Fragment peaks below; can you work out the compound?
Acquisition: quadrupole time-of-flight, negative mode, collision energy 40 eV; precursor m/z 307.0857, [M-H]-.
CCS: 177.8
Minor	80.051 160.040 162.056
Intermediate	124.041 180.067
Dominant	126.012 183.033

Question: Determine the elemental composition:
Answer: C15H17ClN2O3
Question: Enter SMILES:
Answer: O=C(CNC(=O)C1CC2CCC1O2)Nc1ccc(Cl)cc1
Question: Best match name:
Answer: N-(4-chlorophenyl)-2-{[(1S,2R,4R)-7-oxabicyclo[2.2.1]heptan-2-yl]formamido}acetamide
